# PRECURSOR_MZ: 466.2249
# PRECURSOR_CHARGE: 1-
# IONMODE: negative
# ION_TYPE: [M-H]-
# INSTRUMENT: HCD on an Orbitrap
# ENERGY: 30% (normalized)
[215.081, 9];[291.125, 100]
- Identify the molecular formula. C28H29N5O2
- Key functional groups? amide, methoxy, benzene ring, pyridine, indole, pyrazole
- Which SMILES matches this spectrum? COc1nc2c(c(C)nn2-c2ccccc2)c(C)c1CCC(=O)NCCc1c[nH]c2ccccc12
- What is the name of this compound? N-[2-(1H-INDOL-3-YL)ETHYL]-3-{6-METHOXY-3,4-DIMETHYL-1-PHENYL-1H-PYRAZOLO[3,4-B]PYRIDIN-5-YL}PROPANAMIDE
